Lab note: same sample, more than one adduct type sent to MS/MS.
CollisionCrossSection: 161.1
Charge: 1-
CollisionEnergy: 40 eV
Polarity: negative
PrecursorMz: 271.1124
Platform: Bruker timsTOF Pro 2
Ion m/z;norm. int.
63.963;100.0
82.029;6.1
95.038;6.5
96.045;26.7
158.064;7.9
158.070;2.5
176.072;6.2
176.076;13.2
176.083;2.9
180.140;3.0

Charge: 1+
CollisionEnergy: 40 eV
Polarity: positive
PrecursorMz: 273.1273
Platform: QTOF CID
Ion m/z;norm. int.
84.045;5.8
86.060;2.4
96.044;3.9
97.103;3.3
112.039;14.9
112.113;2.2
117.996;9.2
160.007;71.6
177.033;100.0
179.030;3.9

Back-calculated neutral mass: 272.1197 from 271.1124 as [M-H]-, 272.1200 from 273.1273 as [M+H]+.
Formula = C12H20N2O3S
Fragments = from the [M-H]- precursor, 176.076 C7H14NO2S-, 158.064 C7H12NOS-, 96.045 C5H6NO-, 95.038 C5H5NO-, 63.963 O2S-
Smiles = Cc1noc(C)c1S(=O)(=O)NC1CCC(C)CC1
